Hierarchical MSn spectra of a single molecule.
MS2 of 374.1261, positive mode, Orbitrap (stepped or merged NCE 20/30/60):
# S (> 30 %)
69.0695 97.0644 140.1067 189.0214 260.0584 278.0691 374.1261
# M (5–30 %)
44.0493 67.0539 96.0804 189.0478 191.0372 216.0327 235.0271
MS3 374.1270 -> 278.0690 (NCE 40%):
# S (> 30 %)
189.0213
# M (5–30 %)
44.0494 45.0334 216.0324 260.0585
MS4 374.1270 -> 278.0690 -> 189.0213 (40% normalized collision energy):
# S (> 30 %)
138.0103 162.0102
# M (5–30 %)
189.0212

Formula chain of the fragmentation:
C19H21ClN3O3+ -(C6H8O)-> C13H13ClN3O2+ -(C3H7NO2)-> C10H6ClN2+
The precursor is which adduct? [M+H]+. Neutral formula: C19H20ClN3O3. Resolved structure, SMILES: O=C(c1ccnc(-c2ccc(Cl)cc2)n1)N1CCOC2(CCOCC2)C1.
